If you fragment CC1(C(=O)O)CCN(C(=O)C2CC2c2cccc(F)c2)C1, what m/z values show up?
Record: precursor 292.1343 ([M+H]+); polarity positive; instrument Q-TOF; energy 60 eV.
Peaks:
DOMINANT, >30%: 115.054 [C9H7+] / 145.045 [C10H6F+] / 109.045 [C7H6F+] / 125.039 / 133.045 [C9H6F+] | INTERMEDIATE, 5-30%: 135.061 [C9H8F+] / 99.023 [C8H3+] / 84.081 [C5H10N+] / 83.030 / 89.037 [C7H5+] | MINOR, <5%: 162.047 [C10H7FO+]
